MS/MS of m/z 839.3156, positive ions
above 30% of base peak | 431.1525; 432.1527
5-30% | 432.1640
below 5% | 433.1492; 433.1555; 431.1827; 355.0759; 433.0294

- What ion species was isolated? [2M+Na]+
- Monoisotopic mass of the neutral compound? 408.1620
- Formula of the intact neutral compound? C22H24N4O2S
- MS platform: Bruker timsTOF Pro 2
- Collision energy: 20/40/60 eV combined
- CCS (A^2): 270.9
